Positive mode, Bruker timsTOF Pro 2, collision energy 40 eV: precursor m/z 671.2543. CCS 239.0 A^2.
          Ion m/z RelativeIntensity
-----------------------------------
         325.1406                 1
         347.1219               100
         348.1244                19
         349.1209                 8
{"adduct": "[2M+Na]+", "formula": "C13H22F2N2O3S", "precursor_ion": "C26H44F4N4NaO6S2+", "rdbe": "3"}
